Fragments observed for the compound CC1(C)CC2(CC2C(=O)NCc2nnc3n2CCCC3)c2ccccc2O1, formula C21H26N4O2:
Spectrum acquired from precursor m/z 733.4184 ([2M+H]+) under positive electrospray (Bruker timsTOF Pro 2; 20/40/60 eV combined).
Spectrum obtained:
abundant: m/z 367.2139 [C21H27N4O2+]
less abundant: m/z 153.1144 [C7H13N4+], 733.4183
low abundance: m/z 136.0877 [C7H10N3+]
